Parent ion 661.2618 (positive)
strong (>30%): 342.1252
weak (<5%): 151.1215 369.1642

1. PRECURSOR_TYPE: [2M+Na]+
2. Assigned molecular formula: C16H21N3O2S
3. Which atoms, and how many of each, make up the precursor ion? C32H42N6NaO4S2+
4. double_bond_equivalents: 8
5. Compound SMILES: C1CCN(C(=O)Cc2coc(-c3cccs3)n2)C(CN)C1C
6. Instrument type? Bruker timsTOF Pro 2
7. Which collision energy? stepped 20/40/60 eV
8. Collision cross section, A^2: 256.4
